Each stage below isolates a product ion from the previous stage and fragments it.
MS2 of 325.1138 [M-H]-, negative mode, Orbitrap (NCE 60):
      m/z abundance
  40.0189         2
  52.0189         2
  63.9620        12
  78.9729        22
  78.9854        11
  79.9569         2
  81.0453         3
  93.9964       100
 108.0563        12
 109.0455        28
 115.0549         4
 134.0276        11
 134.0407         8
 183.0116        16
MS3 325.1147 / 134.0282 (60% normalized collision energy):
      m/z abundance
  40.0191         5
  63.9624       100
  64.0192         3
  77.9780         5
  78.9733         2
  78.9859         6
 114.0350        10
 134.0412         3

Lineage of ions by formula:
C14H18FN4O2S-, minus C10H10FN3 gives C4H8NO2S-
formula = C14H19FN4O2S
smiles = Cc1cc(F)ccc1Cn1cc(C(C)(C)NS(C)(=O)=O)nn1
